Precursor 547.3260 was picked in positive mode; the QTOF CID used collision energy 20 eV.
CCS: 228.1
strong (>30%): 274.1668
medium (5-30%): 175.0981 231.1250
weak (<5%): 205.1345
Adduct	[2M+H]+
Neutral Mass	273.1590
Formula	C14H19N5O
Precursor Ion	C28H39N10O2+
Smiles	CC(N)C(C)C(=O)Nc1cccc(Cn2cncn2)c1
